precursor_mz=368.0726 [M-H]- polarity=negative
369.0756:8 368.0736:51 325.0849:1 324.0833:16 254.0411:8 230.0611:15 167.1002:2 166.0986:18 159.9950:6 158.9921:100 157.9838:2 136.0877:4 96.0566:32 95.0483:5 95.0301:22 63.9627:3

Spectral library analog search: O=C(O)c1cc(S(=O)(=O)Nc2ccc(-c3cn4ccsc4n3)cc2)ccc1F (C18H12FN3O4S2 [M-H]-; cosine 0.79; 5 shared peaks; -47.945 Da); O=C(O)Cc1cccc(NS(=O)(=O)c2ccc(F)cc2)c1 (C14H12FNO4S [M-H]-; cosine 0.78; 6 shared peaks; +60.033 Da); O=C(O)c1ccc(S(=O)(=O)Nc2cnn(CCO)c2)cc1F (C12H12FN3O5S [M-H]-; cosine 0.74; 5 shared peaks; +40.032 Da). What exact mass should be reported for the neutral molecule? 369.0795. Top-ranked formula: C15H16FN3O5S. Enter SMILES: Cc1c(NS(=O)(=O)c2cc(F)cc(C(=O)O)c2)cnn1C1CCOC1. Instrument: Bruker timsTOF Pro 2. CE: 20/40/60 eV combined. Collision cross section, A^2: 175.7.
